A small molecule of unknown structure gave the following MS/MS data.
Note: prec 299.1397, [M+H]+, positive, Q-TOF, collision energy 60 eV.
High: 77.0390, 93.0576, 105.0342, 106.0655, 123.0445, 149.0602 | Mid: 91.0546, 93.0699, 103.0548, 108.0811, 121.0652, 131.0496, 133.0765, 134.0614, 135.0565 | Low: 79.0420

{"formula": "C17H18N2O3", "groups": "amide, benzene ring, pyridine", "smiles": "CCc1cnccc1C(=O)NCc1ccc2c(c1)OCCO2", "name": "N-[(2,3-dihydro-1,4-benzodioxin-6-yl)methyl]-3-ethylpyridine-4-carboxamide"}
